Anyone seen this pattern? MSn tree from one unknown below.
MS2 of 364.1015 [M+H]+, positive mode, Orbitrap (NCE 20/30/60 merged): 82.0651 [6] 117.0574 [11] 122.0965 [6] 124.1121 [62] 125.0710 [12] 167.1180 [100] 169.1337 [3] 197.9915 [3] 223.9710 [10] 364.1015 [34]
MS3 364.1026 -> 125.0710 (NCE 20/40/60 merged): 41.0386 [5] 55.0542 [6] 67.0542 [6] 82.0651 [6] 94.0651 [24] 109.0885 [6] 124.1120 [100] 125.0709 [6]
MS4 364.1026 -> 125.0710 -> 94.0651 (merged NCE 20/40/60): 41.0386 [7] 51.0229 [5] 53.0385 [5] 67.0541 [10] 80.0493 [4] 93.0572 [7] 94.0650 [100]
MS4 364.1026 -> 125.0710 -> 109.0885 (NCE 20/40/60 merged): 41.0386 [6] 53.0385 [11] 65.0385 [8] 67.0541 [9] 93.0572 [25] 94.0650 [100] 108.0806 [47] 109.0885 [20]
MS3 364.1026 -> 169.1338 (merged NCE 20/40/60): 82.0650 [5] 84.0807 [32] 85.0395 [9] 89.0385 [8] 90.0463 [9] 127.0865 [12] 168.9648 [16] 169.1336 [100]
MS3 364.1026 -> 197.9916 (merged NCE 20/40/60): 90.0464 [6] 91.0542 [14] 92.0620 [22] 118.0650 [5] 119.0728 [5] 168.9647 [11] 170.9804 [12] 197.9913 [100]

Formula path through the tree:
C17H23BrN3O+ -(C11H14BrN)-> C6H9N2O+ -(HNO)-> C6H8N+
C17H23BrN3O+ -(C8H6BrN)-> C9H17N2O+
C17H23BrN3O+ -(C9H14N2O)-> C8H9BrN+
Formula: C17H22BrN3O
Smiles: CC1CN(C2CC2)CC1NC(=O)N1Cc2ccc(Br)cc2C1
